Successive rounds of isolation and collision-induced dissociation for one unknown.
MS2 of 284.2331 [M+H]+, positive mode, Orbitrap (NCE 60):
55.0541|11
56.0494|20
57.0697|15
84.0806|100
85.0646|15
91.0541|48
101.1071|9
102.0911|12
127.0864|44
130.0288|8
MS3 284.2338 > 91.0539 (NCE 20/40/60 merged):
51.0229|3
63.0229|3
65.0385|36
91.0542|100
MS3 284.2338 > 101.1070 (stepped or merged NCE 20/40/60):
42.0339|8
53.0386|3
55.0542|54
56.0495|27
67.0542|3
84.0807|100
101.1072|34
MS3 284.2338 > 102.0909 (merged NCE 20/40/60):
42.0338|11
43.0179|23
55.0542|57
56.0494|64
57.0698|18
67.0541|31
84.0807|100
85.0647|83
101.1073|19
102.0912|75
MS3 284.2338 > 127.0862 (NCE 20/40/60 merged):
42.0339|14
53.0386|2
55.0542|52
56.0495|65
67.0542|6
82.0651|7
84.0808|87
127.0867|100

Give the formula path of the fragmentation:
C15H30N3O2+ -(C10H17NO2)-> C5H13N2+
C15H30N3O2+ -(C10H18N2O)-> C5H12NO+
C15H30N3O2+ -(C9H19NO)-> C6H11N2O+
MolecularFormula: C15H29N3O2. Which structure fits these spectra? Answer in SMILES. C1CC(NC(=O)NCC2CCCO2)CCN1C(C)(C)C.
